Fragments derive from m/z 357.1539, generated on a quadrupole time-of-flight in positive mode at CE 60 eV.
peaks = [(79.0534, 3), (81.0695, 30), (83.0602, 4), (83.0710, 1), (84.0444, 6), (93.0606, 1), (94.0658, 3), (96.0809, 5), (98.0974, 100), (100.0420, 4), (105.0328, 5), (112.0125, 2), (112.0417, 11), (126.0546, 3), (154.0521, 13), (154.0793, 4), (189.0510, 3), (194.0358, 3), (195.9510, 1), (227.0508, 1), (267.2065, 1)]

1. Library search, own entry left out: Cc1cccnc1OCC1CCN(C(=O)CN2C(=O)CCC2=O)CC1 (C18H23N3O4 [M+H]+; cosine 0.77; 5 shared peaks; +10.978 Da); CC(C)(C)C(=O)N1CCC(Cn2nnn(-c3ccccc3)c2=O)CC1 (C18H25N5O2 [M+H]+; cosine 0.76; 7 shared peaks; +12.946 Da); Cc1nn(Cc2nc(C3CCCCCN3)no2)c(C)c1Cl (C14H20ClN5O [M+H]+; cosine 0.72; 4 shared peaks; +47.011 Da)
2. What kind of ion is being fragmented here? [M+Na]+
3. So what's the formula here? C16H22N4O4
4. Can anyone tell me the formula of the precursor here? C16H22N4NaO4+
5. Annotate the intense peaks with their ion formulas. 105.0328 C7H5O+; 98.0974 C6H12N+; 96.0809 C6H10N+; 84.0444 C4H6NO+; 81.0695 C6H9+
6. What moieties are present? amide; imide
7. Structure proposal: Cc1nc(C2(NC(=O)CCN3C(=O)CCC3=O)CCCCC2)no1
